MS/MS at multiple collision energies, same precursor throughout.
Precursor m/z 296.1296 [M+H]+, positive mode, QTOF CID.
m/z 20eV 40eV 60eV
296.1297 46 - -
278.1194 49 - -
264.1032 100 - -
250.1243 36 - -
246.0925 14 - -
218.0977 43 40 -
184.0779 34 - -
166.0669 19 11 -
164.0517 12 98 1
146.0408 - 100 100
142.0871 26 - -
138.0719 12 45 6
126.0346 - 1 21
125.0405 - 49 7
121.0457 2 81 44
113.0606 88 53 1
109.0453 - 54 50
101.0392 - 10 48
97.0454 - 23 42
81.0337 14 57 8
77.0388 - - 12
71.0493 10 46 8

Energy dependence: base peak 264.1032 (C14H15FNO3+) at low CE -> 146.0408 (C9H5FN+) at high CE.
formula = C15H18FNO4
name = 2-(4-fluorophenyl)-3-[(3-methoxycyclobutyl)formamido]propanoic acid
smiles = C1C(OC)CC1C(=O)NCC(C(=O)O)c1ccc(F)cc1
